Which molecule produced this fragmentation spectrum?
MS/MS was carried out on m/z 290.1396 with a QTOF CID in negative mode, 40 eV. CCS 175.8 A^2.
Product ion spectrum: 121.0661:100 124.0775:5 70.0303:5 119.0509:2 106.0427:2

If [M-H]- is correct, the neutral compound is 290.1396 + 1.0073 = 291.1469 Da.
Accurate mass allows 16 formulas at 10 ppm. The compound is C16H21NO4 (-0.6 ppm, 7 rings plus double bonds).
My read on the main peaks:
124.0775 C7H10NO-, loss of C9H10O3
121.0661 C8H9O-, loss of C8H11NO3
70.0303 C3H4NO-, loss of C13H16O3
Give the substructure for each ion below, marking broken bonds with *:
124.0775 *CCC(=O)N1CCC(*)C1
121.0661 *Oc1cccc(C)c1C
This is 1-[3-(2,3-dimethylphenoxy)propanoyl]pyrrolidine-3-carboxylic acid (C16H21NO4): N1(C(=O)CCOc2cccc(C)c2C)CCC(C(=O)O)C1
